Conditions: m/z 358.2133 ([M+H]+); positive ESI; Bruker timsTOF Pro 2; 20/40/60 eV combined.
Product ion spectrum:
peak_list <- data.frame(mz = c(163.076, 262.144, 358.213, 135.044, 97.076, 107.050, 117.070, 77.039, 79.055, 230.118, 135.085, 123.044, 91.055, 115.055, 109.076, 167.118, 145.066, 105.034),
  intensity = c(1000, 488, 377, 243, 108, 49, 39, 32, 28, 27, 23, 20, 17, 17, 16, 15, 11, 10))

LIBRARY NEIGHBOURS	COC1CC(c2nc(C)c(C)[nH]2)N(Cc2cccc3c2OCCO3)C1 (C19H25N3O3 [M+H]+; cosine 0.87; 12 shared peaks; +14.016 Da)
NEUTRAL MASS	357.2052
CANDIDATE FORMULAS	C20H27N3O3 (+2.2 ppm), C12H31N5O5S (+4.0 ppm), C16H31F3NO2P (+4.4 ppm); 41 CHNOPSFCl formulas within 10 ppm
FORMULA	C20H27N3O3
FRAGMENTS	262.144 C15H20NO3+; 163.076 C10H11O2+; 135.044 C8H7O2+; 107.050 C7H7O+; 97.076 C5H9N2+
DIAGNOSTIC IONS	77.039 = phenyl
SMILES	COC1CC(c2nc(C)c(C)[nH]2)N(Cc2cccc3c2OCCCO3)C1
